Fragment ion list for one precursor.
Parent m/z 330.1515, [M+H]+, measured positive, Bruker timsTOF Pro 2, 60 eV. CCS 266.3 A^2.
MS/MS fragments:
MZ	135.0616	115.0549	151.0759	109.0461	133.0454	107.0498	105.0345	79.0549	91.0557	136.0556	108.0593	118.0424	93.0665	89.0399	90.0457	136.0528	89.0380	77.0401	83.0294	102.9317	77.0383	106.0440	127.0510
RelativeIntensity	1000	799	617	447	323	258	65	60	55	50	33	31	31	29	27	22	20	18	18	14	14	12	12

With [M+H]+ as the ion type, we get M = 330.1515 - 1.0073 = 329.1442.
Q: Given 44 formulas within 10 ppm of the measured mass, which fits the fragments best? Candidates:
C12H20FN7OS +2.5 ppm, 100%
C19H20FNO3 +4.6 ppm, 99%
C14H18F3N5O -6.4 ppm, 100%
C14H21ClFN5O +7.2 ppm, 100%
C13H21FN5O2P +7.7 ppm, 100%
Fragment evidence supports C19H20FNO3 and C14H18F3N5O equally; accepted formula C19H20FNO3 at +4.6 ppm with RDBE 10.
Explained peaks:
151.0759 C9H11O2+, loss of C10H10FNO
136.0556 C8H7FN+, loss of C11H14O3
135.0616 C9H8F+, loss of C10H13NO3
133.0454 C9H6F+, loss of C10H15NO3
109.0461 C7H6F+, loss of C12H15NO3; fluorobenzyl
Which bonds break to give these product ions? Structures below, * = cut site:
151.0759 *Cc1ccc(OC)c(OC)c1
135.0616 *C1CCc2cc(F)ccc21
133.0454 *C1CCc2cc(F)ccc21
109.0461 *Cc1cc(F)ccc1*
Everything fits COc1ccc(CC(=O)NC2CCc3cc(F)ccc32)cc1OC, a C19H20FNO3 molecule.
